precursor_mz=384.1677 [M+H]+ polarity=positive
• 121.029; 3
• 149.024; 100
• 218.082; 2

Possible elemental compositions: C10H23FN9O4P (+2.5 ppm), C19H21N5O4 (+2.8 ppm), C16H22F5N3O2 (-7.3 ppm); 80 CHNOPSFCl formulas within 10 ppm. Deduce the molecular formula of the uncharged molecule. C19H21N5O4. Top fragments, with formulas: 149.024 C8H5O3+; 121.029 C7H5O2+. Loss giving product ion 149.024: C11H17N5O. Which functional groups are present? amide; benzene ring; pyrrolidine. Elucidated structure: Cc1nc2n(n1)CCN(C(=O)C1CCCN1C(=O)c1ccc3c(c1)OCO3)C2. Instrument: Bruker timsTOF Pro 2. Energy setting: 40 eV. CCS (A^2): 187.2.
